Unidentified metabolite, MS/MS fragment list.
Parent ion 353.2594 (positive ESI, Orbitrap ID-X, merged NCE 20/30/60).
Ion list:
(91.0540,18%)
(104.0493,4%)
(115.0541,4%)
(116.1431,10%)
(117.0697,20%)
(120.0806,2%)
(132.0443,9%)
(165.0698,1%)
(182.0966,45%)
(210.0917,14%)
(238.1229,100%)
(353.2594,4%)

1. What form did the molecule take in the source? [M]+
2. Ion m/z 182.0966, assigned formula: C13H12N+
3. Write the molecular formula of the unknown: C23H33N2O+
4. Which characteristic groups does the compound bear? amide, quaternary ammonium, benzene ring
5. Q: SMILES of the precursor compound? CC(C)[N+](C)(CCC(C(N)=O)(c1ccccc1)c1ccccc1)C(C)C
6. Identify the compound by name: isopropamide
